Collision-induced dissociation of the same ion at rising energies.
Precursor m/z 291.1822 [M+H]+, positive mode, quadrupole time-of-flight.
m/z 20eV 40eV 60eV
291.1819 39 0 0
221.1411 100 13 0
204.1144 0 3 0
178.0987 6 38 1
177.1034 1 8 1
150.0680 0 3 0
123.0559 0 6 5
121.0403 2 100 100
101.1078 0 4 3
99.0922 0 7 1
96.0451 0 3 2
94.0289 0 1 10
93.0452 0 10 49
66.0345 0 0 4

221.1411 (C11H17N4O+) dominates at low energy and 121.0403 (C6H5N2O+) at high energy.
- Neutral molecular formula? C15H22N4O2
- What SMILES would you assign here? Cc1ncncc1C(=O)N1CCCN(C(=O)C(C)C)CC1
- Putative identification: 2-methyl-1-[4-(4-methylpyrimidine-5-carbonyl)-1,4-diazepan-1-yl]propan-1-one
